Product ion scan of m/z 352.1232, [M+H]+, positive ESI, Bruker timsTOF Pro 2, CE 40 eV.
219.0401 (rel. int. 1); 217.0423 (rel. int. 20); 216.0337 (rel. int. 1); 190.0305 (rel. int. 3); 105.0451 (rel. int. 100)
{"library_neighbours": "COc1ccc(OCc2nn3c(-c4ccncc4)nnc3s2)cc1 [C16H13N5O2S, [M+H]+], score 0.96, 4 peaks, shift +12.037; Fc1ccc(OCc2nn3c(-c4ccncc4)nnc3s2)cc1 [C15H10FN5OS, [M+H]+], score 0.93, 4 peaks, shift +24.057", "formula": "C18H17N5OS", "smiles": "Cc1cc(C)cc(C)c1OCc1nn2c(-c3ccncc3)nnc2s1"}
